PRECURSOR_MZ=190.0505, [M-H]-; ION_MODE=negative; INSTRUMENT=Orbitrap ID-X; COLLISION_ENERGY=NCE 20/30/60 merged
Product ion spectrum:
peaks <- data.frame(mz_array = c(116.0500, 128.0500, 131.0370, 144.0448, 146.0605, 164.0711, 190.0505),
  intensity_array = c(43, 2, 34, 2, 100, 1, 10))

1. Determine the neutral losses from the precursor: CO2 (carbon dioxide) to 146.0605
2. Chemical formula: C10H9NO3
3. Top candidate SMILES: O=C(O)CN1C(=O)Cc2ccccc21
4. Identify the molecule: 2-(2-oxo-2,3-dihydro-1H-indol-1-yl)acetic acid
